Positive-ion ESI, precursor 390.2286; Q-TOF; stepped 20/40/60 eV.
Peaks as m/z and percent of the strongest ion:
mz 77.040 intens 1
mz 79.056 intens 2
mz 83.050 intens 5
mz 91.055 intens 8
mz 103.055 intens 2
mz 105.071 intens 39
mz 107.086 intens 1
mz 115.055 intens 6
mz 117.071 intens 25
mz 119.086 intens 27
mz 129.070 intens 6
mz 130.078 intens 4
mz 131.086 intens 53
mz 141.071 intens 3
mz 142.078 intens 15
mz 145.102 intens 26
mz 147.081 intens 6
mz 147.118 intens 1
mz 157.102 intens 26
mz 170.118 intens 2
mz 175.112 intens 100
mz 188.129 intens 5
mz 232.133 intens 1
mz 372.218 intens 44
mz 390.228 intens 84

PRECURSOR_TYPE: [M+H]+. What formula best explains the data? C22H31NO5. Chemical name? 3-{[4-(2-methylphenyl)oxan-4-yl]formamido}-2-[(oxan-4-yl)methyl]propanoic acid. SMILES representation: Cc1ccccc1C1(C(=O)NCC(CC2CCOCC2)C(=O)O)CCOCC1.
